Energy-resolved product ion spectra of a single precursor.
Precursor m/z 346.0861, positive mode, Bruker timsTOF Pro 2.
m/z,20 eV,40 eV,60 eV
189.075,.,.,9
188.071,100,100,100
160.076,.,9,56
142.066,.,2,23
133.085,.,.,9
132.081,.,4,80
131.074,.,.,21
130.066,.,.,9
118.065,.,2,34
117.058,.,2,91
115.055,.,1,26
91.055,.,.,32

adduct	[M+H]+
formula	C16H15N3O4S
smiles	CN1C(=O)CCc2cc(C(=O)NCc3nc(C(=O)O)cs3)ccc21
